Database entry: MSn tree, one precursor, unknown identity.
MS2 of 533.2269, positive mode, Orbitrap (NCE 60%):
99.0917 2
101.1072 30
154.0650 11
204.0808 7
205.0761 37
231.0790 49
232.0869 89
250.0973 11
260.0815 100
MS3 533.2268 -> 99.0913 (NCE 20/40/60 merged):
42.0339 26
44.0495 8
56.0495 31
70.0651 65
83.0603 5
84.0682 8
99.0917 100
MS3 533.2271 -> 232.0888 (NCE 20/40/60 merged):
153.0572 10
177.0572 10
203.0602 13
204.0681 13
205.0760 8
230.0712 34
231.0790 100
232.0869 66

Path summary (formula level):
C29H28F3N6O+ -(C24H17F3N4O)-> C5H11N2+
adduct: [M+H]+
formula: C29H27F3N6O
smiles: Cc1ccc(C(=O)Nc2ccc(CN3CCN(C)CC3)c(C(F)(F)F)c2)cc1C#Cc1cnc2cccnn12
name: Ponatinib
